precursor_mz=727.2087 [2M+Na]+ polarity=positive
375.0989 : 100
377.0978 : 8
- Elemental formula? C16H20N2O5S
- Instrument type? Bruker timsTOF Pro 2
- Collision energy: 40 eV
- CCS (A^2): 272.0
